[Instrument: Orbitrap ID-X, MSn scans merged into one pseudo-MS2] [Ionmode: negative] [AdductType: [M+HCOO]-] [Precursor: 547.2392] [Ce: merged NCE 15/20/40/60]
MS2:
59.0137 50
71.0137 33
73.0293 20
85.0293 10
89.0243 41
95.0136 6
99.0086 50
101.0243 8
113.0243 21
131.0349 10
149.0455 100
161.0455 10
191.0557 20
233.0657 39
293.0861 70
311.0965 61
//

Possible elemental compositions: C24H38O11 (-0.8 ppm), C21H38F4N4OS2 (-2.6 ppm), C18H34ClF3N8O3 (+3.1 ppm); 119 CHNOPSFCl formulas within 5 ppm
Deduce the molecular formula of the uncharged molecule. C24H38O11
What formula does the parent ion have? C25H39O13-
Assign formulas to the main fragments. 293.0861 C11H17O9-; 149.0455 C5H9O5-; 99.0086 C4H3O3-
What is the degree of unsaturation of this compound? 6
